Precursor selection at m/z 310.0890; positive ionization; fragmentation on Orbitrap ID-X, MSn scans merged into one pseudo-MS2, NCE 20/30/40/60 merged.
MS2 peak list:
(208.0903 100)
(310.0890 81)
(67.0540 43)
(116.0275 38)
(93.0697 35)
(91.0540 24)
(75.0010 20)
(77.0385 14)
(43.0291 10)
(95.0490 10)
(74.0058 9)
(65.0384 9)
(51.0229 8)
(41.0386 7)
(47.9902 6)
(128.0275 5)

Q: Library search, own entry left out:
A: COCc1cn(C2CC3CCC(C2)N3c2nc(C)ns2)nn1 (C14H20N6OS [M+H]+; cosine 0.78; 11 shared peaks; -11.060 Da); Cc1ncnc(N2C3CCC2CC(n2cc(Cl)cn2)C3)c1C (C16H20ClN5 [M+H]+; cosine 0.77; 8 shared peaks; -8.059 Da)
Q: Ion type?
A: [M+H]+
Q: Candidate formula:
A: C13H16ClN5S
Q: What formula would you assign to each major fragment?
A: 208.0903 C10H14N3S+, 116.0275 C3H6N3S+, 67.0540 C5H7+
Q: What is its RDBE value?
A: 8
Q: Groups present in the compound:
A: piperidine; pyrrolidine; pyrazole; aryl chloride
Q: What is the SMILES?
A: Cc1nsc(N2C3CCC2CC(n2cc(Cl)cn2)C3)n1
